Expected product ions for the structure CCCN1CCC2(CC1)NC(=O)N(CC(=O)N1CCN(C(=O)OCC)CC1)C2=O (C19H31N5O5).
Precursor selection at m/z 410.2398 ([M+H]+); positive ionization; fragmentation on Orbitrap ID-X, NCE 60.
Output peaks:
72.080 0.15; 98.096 0.06; 110.060 0.07; 113.071 0.07; 122.096 0.06; 124.112 0.04; 125.071 0.07; 150.091 0.06; 167.118 1.00; 195.113 0.05; 196.144 0.35; 224.140 0.43; 252.136 0.04; 283.052 0.19; 338.219 0.05
